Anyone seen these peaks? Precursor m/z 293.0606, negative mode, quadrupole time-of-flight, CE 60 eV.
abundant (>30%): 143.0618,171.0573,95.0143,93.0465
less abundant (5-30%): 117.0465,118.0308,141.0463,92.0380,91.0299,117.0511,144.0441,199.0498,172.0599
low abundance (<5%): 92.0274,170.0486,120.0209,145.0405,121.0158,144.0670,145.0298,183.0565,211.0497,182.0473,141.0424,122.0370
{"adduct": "[M-H]-", "candidate_formulas": "C13H14N2O4S (+1.5 ppm), C13H12ClFN4O (-1.7 ppm), C5H14Cl2F2N8 (-2.6 ppm), C7H16F2N2O6S (-6.2 ppm), C13H15ClN4S (-9.2 ppm); 58 CHNOPSFCl formulas within 10 ppm", "formula": "C13H14N2O4S", "fragments": "93.0465 C5H5N2-, 92.0380 C5H4N2-, 91.0299 C5H3N2-", "name": "3,4-dimethoxy-N-(pyridin-3-yl)benzene-1-sulfonamide", "smiles": "COc1ccc(S(=O)(=O)Nc2cccnc2)cc1OC"}
